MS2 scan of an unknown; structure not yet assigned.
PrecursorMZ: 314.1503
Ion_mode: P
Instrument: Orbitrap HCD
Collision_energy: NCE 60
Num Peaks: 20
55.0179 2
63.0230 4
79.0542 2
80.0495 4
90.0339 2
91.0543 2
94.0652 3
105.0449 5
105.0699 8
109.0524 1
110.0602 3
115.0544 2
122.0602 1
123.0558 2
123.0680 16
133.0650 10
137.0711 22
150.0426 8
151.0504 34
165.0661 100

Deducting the [M+H]+ adduct from the precursor gives 314.1503 - 1.0073 = 313.1430 Da.
Formula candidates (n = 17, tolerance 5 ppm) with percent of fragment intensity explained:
C17H19N3O3 +1.2 ppm, 100%
C14H20FN3O4 -2.4 ppm, 100%
C11H20N7O2P +4.5 ppm, 100%
Coverage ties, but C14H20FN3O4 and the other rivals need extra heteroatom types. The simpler C17H19N3O3 is right (+1.2 ppm; RDBE 10).
Interpreting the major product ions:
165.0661 C8H9N2O2+, loss of C9H11NO
151.0504 C7H7N2O2+, loss of C10H13NO
137.0711 C7H9N2O+, loss of C10H11NO2
133.0650 C9H9O+, loss of C8H11N3O2
123.0680 C7H9NO+, loss of C10H11N2O2
The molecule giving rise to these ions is COc1cc(CNC(=O)NC2c3ccccc3CC2O)ccn1 (C17H19N3O3).
